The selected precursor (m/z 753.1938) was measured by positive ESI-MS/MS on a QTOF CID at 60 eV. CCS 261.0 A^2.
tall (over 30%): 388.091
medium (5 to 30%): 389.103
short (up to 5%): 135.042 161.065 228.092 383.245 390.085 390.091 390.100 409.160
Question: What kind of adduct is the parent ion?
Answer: [2M+Na]+
Question: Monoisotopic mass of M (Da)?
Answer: 365.1021
Question: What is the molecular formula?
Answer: C14H18F3N3O3S
Question: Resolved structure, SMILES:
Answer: CC(C(=O)N1CCN(c2ccc(C(F)(F)F)cn2)CC1)S(C)(=O)=O
Question: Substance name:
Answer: 2-methanesulfonyl-1-{4-[5-(trifluoromethyl)pyridin-2-yl]piperazin-1-yl}propan-1-one
